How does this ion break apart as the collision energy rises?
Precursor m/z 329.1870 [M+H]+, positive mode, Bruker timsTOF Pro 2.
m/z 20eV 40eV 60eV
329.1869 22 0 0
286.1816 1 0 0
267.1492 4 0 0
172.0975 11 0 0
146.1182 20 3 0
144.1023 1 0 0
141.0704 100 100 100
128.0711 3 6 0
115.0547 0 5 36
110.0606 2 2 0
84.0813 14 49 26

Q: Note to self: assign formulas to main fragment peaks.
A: 172.0975 C8H14NO3+; 146.1182 C7H16NO2+; 141.0704 C11H9+; 84.0813 C5H10N+
Q: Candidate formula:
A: C19H24N2O3
Q: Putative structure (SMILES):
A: O=C(NCc1cccc2ccccc12)N1CCCC(OCCO)C1
